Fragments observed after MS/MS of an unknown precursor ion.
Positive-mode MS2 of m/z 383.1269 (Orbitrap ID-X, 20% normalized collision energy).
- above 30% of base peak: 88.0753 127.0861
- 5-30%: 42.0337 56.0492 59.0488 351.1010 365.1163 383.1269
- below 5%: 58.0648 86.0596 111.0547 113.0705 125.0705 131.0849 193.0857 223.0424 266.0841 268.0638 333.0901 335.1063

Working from [M+H]+: M = 383.1269 - 1.0073 = 382.1196 Da.
Elemental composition C17H22N2O6S (-0.6 ppm, RDBE 8), picked from 76 formulas within 5 ppm.
MS2 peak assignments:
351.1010 C16H19N2O5S+, loss of methanol (CH4O)
127.0861 C6H11N2O+, loss of C11H12O5S
88.0753 C4H10NO+, loss of C13H13NO5S
59.0488 C3H7O+, loss of C14H16N2O5S
42.0337 C2H4N+, loss of C15H19NO6S
Substructures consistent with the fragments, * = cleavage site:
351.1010 *CCN1CN(S(=O)(=O)c2cc(C(=O)O)cc3c2CCCC3)CC1=O
88.0753 *CN(*)CCOC
59.0488 *CCOC
Best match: COCCN1CN(S(=O)(=O)c2cc(C(=O)O)cc3c2CCCC3)CC1=O [C17H22N2O6S]
